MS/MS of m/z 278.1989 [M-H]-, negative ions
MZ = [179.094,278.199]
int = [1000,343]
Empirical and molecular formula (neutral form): C14H25N5O. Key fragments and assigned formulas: 179.094 C8H11N4O-. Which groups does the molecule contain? urea, piperidine. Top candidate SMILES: CC1CCCN(C(=O)NCc2n[nH]c(C(C)(C)C)n2)C1. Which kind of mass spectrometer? Bruker timsTOF Pro 2. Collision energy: stepped 20/40/60 eV. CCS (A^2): 178.6.
